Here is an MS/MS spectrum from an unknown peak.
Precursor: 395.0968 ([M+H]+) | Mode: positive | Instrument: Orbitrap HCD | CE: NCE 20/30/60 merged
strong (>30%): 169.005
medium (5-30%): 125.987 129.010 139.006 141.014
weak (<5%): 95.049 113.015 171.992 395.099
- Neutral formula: C19H17ClF2N2O3
- Report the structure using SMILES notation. COc1ccc(Cl)cc1C(=O)N1CCN(C(=O)c2ccc(F)cc2F)CC1
